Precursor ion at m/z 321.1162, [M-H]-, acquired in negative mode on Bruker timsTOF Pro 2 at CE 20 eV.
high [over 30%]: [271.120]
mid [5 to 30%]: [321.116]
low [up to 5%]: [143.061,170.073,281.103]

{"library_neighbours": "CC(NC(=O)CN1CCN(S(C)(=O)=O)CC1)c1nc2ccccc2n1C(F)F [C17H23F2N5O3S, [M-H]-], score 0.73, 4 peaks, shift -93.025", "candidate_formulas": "C15H16F2N4O2 (-2.0 ppm), C10H19F5N4S (-4.9 ppm), C20H18O4 (+9.2 ppm); 54 CHNOPSFCl formulas within 10 ppm", "formula": "C15H16F2N4O2", "fragments": "281.103 C15H13N4O2-; 271.120 C14H15N4O2-", "groups": "amide; lactam; benzene ring; imidazole", "smiles": "C1(C(=O)NC(C)c2nc3ccccc3n2C(F)F)CCC(=O)N1"}
